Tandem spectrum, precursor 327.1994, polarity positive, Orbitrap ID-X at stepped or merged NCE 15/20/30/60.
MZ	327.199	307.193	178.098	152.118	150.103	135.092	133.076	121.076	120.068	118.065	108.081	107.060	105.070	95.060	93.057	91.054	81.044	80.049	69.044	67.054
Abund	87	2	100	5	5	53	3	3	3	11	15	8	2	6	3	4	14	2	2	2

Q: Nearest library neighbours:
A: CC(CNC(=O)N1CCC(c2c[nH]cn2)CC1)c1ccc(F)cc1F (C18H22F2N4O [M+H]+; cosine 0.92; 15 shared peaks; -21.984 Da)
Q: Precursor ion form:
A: [M+H]+
Q: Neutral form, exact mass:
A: 326.1918
Q: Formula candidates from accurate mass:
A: C11H30N6OS2 (-0.4 ppm), C16H24F2N4O (+0.9 ppm), C13H25F3N4O2 (-2.6 ppm); 14 CHNOPSFCl formulas within 5 ppm
Q: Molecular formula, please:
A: C16H24F2N4O
Q: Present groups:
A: urea, piperidine, imidazole
Q: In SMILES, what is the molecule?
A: O=C(NCC1CCCCC1(F)F)N1CCC(c2cnc[nH]2)CC1
